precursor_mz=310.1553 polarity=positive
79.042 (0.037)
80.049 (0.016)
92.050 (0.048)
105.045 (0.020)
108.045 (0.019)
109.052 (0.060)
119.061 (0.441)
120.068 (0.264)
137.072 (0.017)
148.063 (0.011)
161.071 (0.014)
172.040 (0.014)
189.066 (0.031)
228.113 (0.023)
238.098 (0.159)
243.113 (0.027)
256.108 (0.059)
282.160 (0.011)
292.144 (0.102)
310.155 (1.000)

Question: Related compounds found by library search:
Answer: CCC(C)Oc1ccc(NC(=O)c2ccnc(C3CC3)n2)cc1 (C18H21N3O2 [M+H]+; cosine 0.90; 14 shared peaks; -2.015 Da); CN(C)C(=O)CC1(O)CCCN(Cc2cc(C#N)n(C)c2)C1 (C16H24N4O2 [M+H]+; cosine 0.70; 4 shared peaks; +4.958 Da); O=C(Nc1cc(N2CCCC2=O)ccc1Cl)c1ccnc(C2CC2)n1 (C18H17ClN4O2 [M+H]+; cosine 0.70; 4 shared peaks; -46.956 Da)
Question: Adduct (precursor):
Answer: [M+H]+
Question: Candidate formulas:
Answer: C18H19N3O2 (+1.0 ppm), C12H25Cl2N5 (-2.2 ppm), C8H20FN9OS (-5.0 ppm), C15H23N3O2S (-9.9 ppm); 27 CHNOPSFCl formulas within 10 ppm
Question: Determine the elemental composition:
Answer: C18H19N3O2
Question: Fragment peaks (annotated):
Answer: 292.144 C18H18N3O+, 256.108 C14H14N3O2+, 238.098 C14H12N3O+, 120.068 C7H8N2+, 119.061 C7H7N2+, 109.052 C6H7NO+, 92.050 C6H6N+, 79.042 C5H5N+
Question: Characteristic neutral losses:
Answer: H2O (water) to 292.144
Question: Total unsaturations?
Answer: 11
Question: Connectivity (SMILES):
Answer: O=C(Nc1ccc(OCC2CC2)cc1)c1ccnc(C2CC2)n1
Question: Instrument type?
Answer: Bruker timsTOF Pro 2
Question: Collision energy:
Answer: 20/40/60 eV combined
Question: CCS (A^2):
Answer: 189.6
